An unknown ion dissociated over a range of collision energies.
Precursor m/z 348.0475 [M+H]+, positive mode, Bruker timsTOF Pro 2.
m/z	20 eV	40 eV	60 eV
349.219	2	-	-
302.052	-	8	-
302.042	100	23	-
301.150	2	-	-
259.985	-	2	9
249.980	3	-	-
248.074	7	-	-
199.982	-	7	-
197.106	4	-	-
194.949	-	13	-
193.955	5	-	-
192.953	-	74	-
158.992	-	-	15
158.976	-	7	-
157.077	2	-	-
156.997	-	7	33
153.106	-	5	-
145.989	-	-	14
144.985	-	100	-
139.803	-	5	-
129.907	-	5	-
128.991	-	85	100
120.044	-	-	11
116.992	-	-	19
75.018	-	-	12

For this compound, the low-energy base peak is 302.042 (C13H14ClFNO2S+) and the high-energy base peak is 128.991 (C6H3ClF+).
{"fragments": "302.042 C13H14ClFNO2S+, 128.991 C6H3ClF+, 120.044 C7H6NO+", "formula": "C14H15ClFNO4S", "smiles": "O=C(O)C1C2CCCC2CN1S(=O)(=O)c1ccc(F)cc1Cl"}
